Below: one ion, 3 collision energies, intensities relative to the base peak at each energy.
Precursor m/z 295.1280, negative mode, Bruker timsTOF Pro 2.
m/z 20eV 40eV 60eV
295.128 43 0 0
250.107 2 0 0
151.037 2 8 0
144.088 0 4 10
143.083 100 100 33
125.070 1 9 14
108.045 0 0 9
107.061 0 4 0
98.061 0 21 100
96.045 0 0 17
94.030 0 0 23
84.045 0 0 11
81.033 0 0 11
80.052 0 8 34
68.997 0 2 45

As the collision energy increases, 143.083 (C6H11N2O2-) gives way to 98.061 (C5H8NO-) as the dominant ion.
Give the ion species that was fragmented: [M-H]-. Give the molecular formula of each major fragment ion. 143.083 C6H11N2O2-, 98.061 C5H8NO-, 96.045 C5H6NO-, 94.030 C5H4NO-, 84.045 C4H6NO-, 81.033 C5H5O-, 68.997 CF3-. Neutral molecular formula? C12H19F3N2O3. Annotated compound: 3-hydroxy-1-(4,4,4-trifluoro-3,3-dimethylbutanoyl)piperidine-3-carboxamide. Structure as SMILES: CC(C)(CC(=O)N1CCCC(O)(C(N)=O)C1)C(F)(F)F.
